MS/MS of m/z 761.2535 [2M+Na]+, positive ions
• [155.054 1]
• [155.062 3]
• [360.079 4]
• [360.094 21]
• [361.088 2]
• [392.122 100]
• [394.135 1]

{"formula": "C19H19N3O5", "precursor_ion": "C38H38N6NaO10+", "fragments": "392.122 C19H19N3NaO5+", "smiles": "COC(=O)c1cc(OC)c(OC)cc1NC(=O)c1cn2ccc(C)cc2n1", "instrument": "Bruker timsTOF Pro 2", "collision_energy": "60 eV", "ccs": "277.4"}
